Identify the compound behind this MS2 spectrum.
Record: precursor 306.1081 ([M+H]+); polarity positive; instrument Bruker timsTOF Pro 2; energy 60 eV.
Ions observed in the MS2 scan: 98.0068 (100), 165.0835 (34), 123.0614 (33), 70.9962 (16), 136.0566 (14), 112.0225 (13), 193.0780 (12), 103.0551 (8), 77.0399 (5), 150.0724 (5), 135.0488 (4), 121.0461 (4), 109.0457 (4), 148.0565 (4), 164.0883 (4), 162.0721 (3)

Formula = C15H16FN3OS
Groups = lactam; tertiary amine; benzene ring; piperazine; thiazole; aryl fluoride
Smiles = Cc1cc(F)ccc1C1C(=O)NCCN1Cc1cscn1
